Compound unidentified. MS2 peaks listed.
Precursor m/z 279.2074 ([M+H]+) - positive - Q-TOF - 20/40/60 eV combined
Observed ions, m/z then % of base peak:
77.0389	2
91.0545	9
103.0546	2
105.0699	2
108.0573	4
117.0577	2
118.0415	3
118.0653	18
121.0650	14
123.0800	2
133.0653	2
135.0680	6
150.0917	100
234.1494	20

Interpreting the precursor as [M+H]+ gives M = 279.2074 - 1.0073, i.e. 278.2001 Da.
Against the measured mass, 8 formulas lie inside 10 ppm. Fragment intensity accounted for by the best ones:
C9H26N8S 0.0 ppm, 11%
C16H26N2O2 +2.5 ppm, 99%
C11H27ClN6 +5.6 ppm, 79%
C9H23FN8O +8.0 ppm, 9%
Formula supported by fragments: C16H26N2O2, +2.5 ppm, RDBE 5.
Major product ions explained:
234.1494 C14H20NO2+, loss of dimethylamine or ethylamine (C2H7N)
150.0917 C9H12NO+, loss of C7H15NO
121.0650 C8H9O+, loss of C8H18N2O
118.0653 C8H8N+, loss of C8H19NO2
91.0545 C7H7+, loss of C9H20N2O2; benzyl/tropylium
Candidate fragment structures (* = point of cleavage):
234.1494 *C(CNC(=O)CCCC)c1ccccc1OC
121.0650 *C(*)c1ccccc1OC
Identified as CCCCC(=O)NCC(c1ccccc1OC)N(C)C (molecular formula C16H26N2O2).
